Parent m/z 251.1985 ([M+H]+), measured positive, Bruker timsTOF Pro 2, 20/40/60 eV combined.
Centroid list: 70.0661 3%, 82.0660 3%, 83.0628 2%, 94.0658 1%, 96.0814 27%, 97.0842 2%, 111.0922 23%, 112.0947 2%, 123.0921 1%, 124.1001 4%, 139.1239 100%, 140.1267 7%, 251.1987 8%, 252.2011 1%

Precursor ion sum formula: C12H23N6+
Chemical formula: C12H22N6
Note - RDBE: 5
Putative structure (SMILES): CCCn1nnnc1CN1CCN2CCCC2C1
